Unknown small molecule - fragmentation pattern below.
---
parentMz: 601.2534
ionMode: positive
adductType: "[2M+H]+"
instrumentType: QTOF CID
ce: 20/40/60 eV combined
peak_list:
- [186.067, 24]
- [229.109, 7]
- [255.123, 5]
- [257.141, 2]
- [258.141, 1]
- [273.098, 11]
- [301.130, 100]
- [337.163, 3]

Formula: C15H16N4O3
Smiles: Cc1cc(C(=O)NC2(C(=O)O)CCC2)ccc1-n1cncn1
Name: 1-[3-methyl-4-(1H-1,2,4-triazol-1-yl)benzamido]cyclobutane-1-carboxylic acid
